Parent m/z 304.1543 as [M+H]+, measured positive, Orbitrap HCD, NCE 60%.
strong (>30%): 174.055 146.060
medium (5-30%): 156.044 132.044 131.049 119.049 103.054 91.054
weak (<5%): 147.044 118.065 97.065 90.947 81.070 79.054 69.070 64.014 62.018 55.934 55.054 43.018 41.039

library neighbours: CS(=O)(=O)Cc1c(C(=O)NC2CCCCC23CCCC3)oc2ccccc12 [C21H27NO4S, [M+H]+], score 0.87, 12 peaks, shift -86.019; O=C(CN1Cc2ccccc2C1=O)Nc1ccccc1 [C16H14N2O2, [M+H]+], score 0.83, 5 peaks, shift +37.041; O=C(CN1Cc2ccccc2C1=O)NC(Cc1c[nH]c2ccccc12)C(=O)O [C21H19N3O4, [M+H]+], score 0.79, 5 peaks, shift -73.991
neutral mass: 303.1471
formula: C17H21NO4
precursor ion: C17H22NO4+
fragments: 174.055 C10H8NO2+, 146.060 C9H8NO+, 91.054 C7H7+
rdbe: 8
smiles: COCc1c(C(=O)NC2(C)CCOCC2)oc2ccccc12
